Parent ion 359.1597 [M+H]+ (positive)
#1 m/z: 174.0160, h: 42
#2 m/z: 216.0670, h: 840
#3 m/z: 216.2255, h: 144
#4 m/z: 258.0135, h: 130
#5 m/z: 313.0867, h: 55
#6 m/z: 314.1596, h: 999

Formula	C19H22N2O5
Rdbe	10
Smiles	O=C1CC(Cc2ccc(C(=O)NC3CCC(C(=O)O)CC3)cc2)C(=O)N1
Name	4-{4-[(2,5-dioxopyrrolidin-3-yl)methyl]benzamido}cyclohexane-1-carboxylic acid
Instrument	Bruker timsTOF Pro 2
Collision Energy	40 eV
Ccs	209.3
